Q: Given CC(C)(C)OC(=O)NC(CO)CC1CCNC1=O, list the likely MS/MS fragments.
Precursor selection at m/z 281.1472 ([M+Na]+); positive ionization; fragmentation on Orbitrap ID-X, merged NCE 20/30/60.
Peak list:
mz,intensity,formula
69.0696,5,C5H9+
181.0947,100,C7H14N2NaO2+
225.0843,7,C8H14N2NaO4+
281.1472,15,C12H22N2NaO4+
